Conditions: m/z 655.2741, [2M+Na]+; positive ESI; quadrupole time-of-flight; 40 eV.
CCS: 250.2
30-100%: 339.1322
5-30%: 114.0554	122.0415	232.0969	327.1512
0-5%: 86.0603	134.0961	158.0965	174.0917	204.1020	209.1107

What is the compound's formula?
C17H20N2O4
Can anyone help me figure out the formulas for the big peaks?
339.1322 C17H20N2NaO4+, 232.0969 C13H14NO3+, 114.0554 C5H8NO2+
SMILES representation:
CCc1ccc2occ(C(=O)N3CCOC(C)C3C(N)=O)c2c1
